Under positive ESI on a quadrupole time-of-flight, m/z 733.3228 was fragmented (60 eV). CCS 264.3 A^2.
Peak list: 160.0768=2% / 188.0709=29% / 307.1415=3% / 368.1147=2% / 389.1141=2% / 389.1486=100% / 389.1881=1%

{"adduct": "[2M+H]+", "neutral_mass": "366.1580", "precursor_ion": "C42H45N4O8+", "fragments": "188.0709 C11H10NO2+", "formula": "C21H22N2O4", "rdbe": "12", "smiles": "COC(=O)C(Cc1ccccc1)NC(=O)c1cccc(N2CCCC2=O)c1"}
